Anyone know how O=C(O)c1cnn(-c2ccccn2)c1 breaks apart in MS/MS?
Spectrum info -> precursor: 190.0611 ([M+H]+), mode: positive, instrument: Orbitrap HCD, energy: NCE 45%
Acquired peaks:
mz:51.0228 ab:50
mz:78.0335 ab:235
mz:91.0539 ab:94
mz:95.0237 ab:51
mz:96.0441 ab:1000
mz:110.0598 ab:36
mz:116.0492 ab:43
mz:117.0570 ab:151
mz:119.0601 ab:42
mz:146.0711 ab:79
mz:172.0504 ab:45
mz:190.0609 ab:35
